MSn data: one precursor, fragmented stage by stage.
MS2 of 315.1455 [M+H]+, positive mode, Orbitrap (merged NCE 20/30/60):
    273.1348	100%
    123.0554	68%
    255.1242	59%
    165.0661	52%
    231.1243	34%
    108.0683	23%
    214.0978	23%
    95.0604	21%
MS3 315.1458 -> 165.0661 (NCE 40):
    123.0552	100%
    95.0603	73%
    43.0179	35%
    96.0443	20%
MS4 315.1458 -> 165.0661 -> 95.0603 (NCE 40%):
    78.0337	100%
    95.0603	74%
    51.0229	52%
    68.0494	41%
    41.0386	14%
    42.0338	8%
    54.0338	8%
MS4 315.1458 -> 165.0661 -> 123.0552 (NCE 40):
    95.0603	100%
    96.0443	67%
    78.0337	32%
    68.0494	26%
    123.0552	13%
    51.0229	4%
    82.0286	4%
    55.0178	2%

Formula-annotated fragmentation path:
C16H19N4O3+ -(C8H10N2O)-> C8H9N2O2+ -(C3H2O2)-> C5H7N2+
C16H19N4O3+ -(C8H10N2O)-> C8H9N2O2+ -(C2H2O)-> C6H7N2O+
Q: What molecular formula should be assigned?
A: C16H18N4O3
Q: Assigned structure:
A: CC(=O)Nc1ccc(Oc2ccc(NC(C)=O)c(N)c2)cc1N
